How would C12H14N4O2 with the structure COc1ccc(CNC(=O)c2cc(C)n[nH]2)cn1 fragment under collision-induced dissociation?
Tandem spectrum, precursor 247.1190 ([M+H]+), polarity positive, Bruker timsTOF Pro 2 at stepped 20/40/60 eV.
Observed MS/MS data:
strong (>30%): 122.0606 [C7H8NO+]
medium (5-30%): 94.0655 [C6H8N+] 109.0401 [C5H5N2O+] 110.0604 [C6H8NO+] 165.0662 [C8H9N2O2+] 247.1191 [C12H15N4O2+]
weak (<5%): 139.0870 [C7H11N2O+]
CCS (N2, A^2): 157.8
